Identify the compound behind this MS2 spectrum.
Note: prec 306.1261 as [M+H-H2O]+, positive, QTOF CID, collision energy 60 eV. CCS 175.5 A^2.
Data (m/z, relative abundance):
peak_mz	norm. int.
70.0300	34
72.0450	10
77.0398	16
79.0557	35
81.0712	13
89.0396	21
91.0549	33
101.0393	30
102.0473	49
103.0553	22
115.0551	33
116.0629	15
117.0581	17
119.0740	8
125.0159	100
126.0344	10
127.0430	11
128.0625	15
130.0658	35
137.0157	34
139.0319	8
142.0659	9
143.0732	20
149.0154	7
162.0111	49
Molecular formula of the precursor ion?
C17H21ClNO2+
What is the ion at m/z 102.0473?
C8H6+
Loss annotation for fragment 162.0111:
C8H16O2
Are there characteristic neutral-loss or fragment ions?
125.0159 = chlorobenzyl; 91.0549 = benzyl/tropylium
Suggest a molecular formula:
C17H22ClNO3
Please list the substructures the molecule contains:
amide; alcohol; benzene ring; morpholine; aryl chloride
Annotated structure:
CC(O)(CC(=O)N1CCOC(c2ccc(Cl)cc2)C1)C1CC1
